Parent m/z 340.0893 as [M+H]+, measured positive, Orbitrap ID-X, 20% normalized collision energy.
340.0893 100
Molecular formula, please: C13H17N5O2S2. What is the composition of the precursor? C13H18N5O2S2+. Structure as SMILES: Cn1ccnc1S(=O)(=O)N1CC2CN(c3nccs3)CC2C1.
